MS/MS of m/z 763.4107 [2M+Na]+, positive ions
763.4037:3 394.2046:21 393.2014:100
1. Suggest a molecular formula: C19H26N6O2
2. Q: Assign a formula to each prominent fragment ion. 393.2014 C19H26N6NaO2+
3. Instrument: Bruker timsTOF Pro 2
4. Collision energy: 20/40/60 eV combined
5. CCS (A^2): 269.3
